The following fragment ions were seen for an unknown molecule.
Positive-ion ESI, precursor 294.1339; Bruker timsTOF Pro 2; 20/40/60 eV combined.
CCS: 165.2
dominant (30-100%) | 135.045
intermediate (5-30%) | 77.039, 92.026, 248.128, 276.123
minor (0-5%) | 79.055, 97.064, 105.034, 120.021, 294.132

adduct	[M+H]+
formula	C15H19NO5
groups	carboxylic acid, amide, methoxy, benzene ring
smiles	COc1ccccc1C(=O)NCC1(C(=O)O)CCOCC1
